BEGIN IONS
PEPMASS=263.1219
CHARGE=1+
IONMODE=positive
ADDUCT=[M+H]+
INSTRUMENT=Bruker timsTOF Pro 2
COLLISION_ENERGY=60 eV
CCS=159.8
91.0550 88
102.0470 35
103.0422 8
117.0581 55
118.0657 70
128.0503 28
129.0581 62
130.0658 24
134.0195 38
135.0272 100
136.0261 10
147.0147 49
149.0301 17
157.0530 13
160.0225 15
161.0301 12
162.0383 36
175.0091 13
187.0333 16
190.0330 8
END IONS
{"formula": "C14H18N2OS", "groups": "amide; thiophene", "smiles": "c1(C(=O)N(C)C(C)C)c[nH]cc1-c1ccc(C)s1", "name": "N-methyl-4-(5-methylthiophen-2-yl)-N-(propan-2-yl)-1H-pyrrole-3-carboxamide"}
